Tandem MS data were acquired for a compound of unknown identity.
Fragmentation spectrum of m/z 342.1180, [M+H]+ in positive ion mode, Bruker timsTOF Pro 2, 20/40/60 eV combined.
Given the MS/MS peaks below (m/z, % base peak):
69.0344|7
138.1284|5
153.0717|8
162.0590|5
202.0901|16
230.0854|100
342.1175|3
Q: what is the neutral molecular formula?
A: C16H20FNO4S
Q: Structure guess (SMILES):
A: CC(C)(Oc1ccc(F)cc1)C(=O)N1CC2CS(=O)(=O)CC2C1
Q: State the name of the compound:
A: (3aR,6aS)-5-[2-(4-fluorophenoxy)-2-methylpropanoyl]-hexahydro-1H-2lambda6-thieno[3,4-c]pyrrole-2,2-dione
